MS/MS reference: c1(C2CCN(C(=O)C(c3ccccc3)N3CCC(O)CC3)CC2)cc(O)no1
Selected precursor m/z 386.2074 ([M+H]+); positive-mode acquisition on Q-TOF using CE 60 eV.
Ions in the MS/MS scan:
<pre>
(91.055, 1.000)
(190.123, 0.532)
(118.067, 0.076)
(229.134, 0.067)
(258.135, 0.041)
(107.069, 0.031)
(106.067, 0.031)
(257.129, 0.023)
(167.081, 0.020)
(161.099, 0.020)
</pre>
Ion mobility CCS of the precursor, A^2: 195.4
